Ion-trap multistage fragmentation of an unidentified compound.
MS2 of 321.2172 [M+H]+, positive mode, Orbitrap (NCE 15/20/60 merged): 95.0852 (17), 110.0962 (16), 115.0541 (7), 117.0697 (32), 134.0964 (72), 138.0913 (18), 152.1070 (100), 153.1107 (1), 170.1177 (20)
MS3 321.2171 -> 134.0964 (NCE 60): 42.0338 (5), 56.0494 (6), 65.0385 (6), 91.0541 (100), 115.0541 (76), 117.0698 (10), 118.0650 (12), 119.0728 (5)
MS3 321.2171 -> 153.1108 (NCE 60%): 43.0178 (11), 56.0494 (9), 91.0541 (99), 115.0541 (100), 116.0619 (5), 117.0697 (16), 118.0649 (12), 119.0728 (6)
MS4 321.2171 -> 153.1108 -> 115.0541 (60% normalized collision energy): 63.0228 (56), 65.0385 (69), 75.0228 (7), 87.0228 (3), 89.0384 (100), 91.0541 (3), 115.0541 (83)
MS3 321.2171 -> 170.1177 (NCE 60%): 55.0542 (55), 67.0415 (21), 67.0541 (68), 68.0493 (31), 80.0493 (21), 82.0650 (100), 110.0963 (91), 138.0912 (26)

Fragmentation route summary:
C18H29N2O3+ -(C9H17NO3)-> C9H12N+
C18H29N2O3+ -(C9H13NO)-> C9H16NO2+
Q: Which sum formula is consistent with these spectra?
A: C18H28N2O3
Q: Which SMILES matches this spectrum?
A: C1CCNC1C(OC)C(C)C(=O)NC(C)C(O)c1ccccc1
Q: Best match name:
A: Dap-NE
